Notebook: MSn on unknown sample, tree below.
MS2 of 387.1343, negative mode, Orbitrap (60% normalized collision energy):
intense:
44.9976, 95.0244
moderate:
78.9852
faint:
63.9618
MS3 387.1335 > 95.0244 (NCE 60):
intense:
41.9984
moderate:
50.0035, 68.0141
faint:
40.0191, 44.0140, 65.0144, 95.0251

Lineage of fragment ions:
C15H23N4O6S- -(C11H20N2O5S)-> C4H3N2O-
adduct	[M+HCOO]-
formula	C14H22N4O4S
smiles	C1(NC(=O)CN(C)S(C)(=O)=O)CCC(Oc2ncccn2)CC1
